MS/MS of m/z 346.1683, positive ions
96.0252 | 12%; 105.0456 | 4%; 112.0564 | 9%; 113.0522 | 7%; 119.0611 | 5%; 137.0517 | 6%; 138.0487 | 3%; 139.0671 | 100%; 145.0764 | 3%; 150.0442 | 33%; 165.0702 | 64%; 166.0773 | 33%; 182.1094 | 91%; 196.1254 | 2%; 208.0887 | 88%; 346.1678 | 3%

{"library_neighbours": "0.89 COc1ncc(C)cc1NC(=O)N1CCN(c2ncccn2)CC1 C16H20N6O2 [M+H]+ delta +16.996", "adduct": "[M+H]+", "formula": "C17H20FN5O2", "precursor_ion": "C17H21FN5O2+", "smiles": "COc1ncc(C)cc1NC(=O)N1CCN(c2ncccc2F)CC1", "name": "4-(3-fluoropyridin-2-yl)-N-(2-methoxy-5-methylpyridin-3-yl)piperazine-1-carboxamide", "instrument": "Bruker timsTOF Pro 2", "collision_energy": "stepped 20/40/60 eV", "ccs": "172.7"}
